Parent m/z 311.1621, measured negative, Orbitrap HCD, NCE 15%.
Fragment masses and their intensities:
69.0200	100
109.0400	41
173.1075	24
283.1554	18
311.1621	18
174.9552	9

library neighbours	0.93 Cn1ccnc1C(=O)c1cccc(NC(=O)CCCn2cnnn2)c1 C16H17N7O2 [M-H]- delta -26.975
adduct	[M-H]-
candidate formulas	C16H28N2S2 (0.0 ppm), C16H20N6O (-1.5 ppm), C15H24N2O5 (+2.7 ppm); 15 CHNOPSFCl formulas within 5 ppm
formula	C16H20N6O
fragments	173.1075 C11H13N2-, 69.0200 CHN4-
rdbe	10
smiles	CC(C)n1ccc2c(NC(=O)CCCn3cnnn3)cccc21
